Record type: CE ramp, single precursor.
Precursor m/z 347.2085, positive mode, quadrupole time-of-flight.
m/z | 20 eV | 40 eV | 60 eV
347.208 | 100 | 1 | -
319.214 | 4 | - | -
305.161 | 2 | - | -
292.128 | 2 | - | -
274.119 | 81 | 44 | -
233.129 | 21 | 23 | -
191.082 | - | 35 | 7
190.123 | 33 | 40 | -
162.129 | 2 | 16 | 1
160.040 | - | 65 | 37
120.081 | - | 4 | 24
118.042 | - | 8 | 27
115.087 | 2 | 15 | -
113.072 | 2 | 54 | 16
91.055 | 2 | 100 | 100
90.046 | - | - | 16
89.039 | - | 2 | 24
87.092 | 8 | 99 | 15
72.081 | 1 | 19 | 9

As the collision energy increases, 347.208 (C18H27N4O3+) gives way to 91.055 (C7H7+) as the dominant ion.
Anyone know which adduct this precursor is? [M+H]+
Assign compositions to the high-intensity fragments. 274.119 C14H16N3O3+; 233.129 C13H17N2O2+; 191.082 C10H11N2O2+; 190.123 C12H16NO+; 162.129 C11H16N+; 160.040 C9H6NO2+; 120.081 C8H10N+; 115.087 C5H11N2O+
Top-ranked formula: C18H26N4O3
Give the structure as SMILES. CC(C)N(C)C(=O)c1ccc(CNC(=O)N2CCNC(=O)C2C)cc1
